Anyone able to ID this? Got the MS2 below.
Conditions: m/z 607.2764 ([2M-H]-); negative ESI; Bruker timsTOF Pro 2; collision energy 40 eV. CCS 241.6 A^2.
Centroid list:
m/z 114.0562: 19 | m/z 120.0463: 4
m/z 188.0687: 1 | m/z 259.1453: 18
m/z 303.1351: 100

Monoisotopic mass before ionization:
304.1423
Elemental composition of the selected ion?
C32H39N4O8-
Write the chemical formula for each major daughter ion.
303.1351 C16H19N2O4-, 259.1453 C15H19N2O2-, 120.0463 C7H6NO-, 114.0562 C5H8NO2-
Note: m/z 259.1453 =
C15H19N2O2-
Formula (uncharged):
C16H20N2O4
Inferred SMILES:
O=C(CCCNC(=O)c1ccccc1)NC(C(=O)O)C1CC1
